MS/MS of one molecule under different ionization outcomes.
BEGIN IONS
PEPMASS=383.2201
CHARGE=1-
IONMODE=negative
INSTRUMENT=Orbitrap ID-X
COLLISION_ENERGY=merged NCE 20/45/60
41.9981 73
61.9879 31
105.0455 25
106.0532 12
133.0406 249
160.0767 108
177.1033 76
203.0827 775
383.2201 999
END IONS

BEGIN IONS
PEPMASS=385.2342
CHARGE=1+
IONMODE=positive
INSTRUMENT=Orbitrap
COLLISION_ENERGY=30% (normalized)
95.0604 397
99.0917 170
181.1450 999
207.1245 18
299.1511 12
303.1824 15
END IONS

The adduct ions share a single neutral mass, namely 384.2274 from 383.2201 as [M-H]-; 384.2269 from 385.2342 as [M+H]+.
So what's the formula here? C20H28N6O2. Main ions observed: from the [M-H]- precursor, 203.0827 C11H11N2O2-, 177.1033 C10H13N2O-, 160.0767 C10H10NO-, 133.0406 C7H5N2O-, 41.9981 CNO-. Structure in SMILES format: C1CN(C(=O)Nc2ccc(NC(=O)C(C)C)cc2)CCN1Cc1nccn1C.
